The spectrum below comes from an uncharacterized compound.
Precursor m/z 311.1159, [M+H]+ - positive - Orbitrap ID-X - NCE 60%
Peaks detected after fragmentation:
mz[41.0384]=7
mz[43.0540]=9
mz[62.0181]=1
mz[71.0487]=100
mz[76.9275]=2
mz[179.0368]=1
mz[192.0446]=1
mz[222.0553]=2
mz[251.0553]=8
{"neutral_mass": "310.1084", "formula": "C15H19ClN2O3", "smiles": "O=C(Nc1ccc(Cl)cc1N1CCOCC1)C1CCCO1"}
